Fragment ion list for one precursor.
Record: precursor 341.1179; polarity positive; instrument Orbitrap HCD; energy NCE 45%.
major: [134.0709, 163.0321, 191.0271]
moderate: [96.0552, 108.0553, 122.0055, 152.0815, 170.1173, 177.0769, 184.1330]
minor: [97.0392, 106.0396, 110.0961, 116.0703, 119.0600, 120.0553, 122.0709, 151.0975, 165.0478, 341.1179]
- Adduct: [M+H]+
- Calc. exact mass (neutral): 340.1106
- Which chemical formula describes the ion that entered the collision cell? C16H17N6OS+
- State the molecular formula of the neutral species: C16H16N6OS
- Which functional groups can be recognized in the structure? amide, aniline nitrogen, thiazole, pyrimidine
- Candidate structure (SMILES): Cc1nc(-n2cccc2)sc1C(=O)N1CC(Nc2ncccn2)C1
